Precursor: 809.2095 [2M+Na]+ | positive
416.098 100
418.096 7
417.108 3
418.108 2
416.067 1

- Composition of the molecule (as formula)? C16H19N5O5S
- Sum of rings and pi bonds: 10
- Which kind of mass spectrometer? Bruker timsTOF Pro 2
- CE: 20 eV
- CCS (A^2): 263.9
